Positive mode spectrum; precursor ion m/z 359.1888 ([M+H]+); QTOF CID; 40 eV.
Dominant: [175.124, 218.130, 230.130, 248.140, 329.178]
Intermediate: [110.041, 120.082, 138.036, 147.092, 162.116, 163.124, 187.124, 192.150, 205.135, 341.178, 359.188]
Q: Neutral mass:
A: 358.1805
Q: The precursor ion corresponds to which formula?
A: C19H24FN4O2+
Q: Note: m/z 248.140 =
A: C13H18N3O2+
Q: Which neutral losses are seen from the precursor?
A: H2O (water) to 341.178; CH2O (formaldehyde) to 329.178
Q: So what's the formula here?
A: C19H23FN4O2
Q: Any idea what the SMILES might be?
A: CCn1cnc2c1CCN(C(=O)Cc1ccc(F)cn1)C21CCOCC1
Q: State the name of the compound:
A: 1-{1-ethyl-1,5,6,7-tetrahydrospiro[imidazo[4,5-c]pyridine-4,4'-oxan]-5-yl}-2-(5-fluoropyridin-2-yl)ethan-1-one
